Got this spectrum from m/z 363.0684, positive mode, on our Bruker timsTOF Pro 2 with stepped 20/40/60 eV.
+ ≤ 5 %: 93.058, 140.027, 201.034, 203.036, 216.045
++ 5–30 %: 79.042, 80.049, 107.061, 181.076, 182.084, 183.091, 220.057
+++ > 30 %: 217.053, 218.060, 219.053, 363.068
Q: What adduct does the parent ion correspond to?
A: [M+H]+
Q: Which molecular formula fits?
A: C16H15ClN4O2S
Q: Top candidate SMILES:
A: c1cc(Cl)ccc1N(Cc1cccnc1)S(=O)(=O)c1cnn(C)c1
